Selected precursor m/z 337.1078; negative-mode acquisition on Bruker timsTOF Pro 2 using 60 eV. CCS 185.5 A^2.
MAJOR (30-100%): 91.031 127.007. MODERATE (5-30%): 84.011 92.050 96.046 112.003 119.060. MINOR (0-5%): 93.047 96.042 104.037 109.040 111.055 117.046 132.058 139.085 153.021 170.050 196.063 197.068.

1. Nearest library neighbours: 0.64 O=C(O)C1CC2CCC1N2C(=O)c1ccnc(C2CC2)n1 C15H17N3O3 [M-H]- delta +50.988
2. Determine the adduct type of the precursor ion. [M-H]-
3. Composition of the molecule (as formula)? C15H19ClN4O3
4. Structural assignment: O=C(O)C1CCC(C(=O)N2CCN(c3ncccc3Cl)CC2)N1
